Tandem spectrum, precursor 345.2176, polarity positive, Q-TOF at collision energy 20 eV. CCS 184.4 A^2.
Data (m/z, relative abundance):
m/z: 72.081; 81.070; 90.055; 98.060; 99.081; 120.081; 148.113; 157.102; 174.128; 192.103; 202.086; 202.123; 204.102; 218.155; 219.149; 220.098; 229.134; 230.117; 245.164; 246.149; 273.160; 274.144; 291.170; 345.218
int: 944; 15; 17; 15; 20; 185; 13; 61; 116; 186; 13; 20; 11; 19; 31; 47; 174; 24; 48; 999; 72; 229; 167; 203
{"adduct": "[M+H]+", "neutral_mass": "344.2100", "formula": "C20H28N2O3", "precursor_ion": "C20H29N2O3+", "fragments": "291.170 C16H23N2O3+; 274.144 C16H20NO3+; 246.149 C15H20NO2+; 229.134 C14H17N2O+; 192.103 C11H14NO2+; 174.128 C12H16N+; 120.081 C8H10N+; 72.081 C4H10N+", "neutral_losses": "C4H9N (pyrrolidine) to 274.144", "diagnostic_ions": "120.081 = phenylalanine immonium", "groups": "amide, benzene ring, pyrrolidine", "smiles": "CC(OCC1CC1)C(=O)NC(Cc1ccccc1)C(=O)N1CCCC1"}
